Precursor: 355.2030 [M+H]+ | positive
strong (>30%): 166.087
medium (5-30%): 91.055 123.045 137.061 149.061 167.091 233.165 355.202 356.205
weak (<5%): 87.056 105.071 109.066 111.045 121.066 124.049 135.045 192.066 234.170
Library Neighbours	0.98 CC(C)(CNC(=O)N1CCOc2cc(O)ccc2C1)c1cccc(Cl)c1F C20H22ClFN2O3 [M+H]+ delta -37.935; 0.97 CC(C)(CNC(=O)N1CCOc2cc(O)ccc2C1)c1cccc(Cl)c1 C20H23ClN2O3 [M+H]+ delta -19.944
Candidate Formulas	C21H26N2O3 (+3.9 ppm), C10H26N8O6 (-5.1 ppm), C21H29ClF2 (+8.9 ppm); 42 CHNOPSFCl formulas within 10 ppm
Formula	C21H26N2O3
Fragments	166.087 C9H12NO2+, 149.061 C9H9O2+, 123.045 C7H7O2+
Diagnostic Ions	91.055 = benzyl/tropylium
Smiles	CC(C)(CNC(=O)N1CCOc2cc(O)ccc2C1)Cc1ccccc1
Instrument	Bruker timsTOF Pro 2
Collision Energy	20/40/60 eV combined
Ccs	181.5
